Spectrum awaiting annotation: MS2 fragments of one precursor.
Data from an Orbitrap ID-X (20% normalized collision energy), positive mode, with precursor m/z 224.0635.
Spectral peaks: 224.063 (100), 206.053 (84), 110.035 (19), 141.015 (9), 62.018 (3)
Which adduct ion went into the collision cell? [M+H]+. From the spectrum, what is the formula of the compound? C10H7F2N3O. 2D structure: O=C(Nc1ccn[nH]1)c1c(F)cccc1F. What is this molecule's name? CRAC intermediate 1.
